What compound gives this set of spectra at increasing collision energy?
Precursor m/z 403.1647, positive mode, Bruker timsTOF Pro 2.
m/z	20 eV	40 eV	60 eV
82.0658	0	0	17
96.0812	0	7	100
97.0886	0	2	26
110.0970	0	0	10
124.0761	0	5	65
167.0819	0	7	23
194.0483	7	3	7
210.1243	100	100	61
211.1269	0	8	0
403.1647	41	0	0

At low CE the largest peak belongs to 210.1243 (C10H16N3O2+); by high CE, 96.0812 (C6H10N+) is largest.
adduct: [M+H]+
fragments: 210.1243 C10H16N3O2+, 167.0819 C8H11N2O2+, 124.0761 C7H10NO+, 97.0886 C6H11N+, 96.0812 C6H10N+, 82.0658 C5H8N+
formula: C19H23ClN6O2
smiles: Cn1c(CN2CCC(C3(C)NC(=O)NC3=O)CC2)nnc1-c1ccc(Cl)cc1
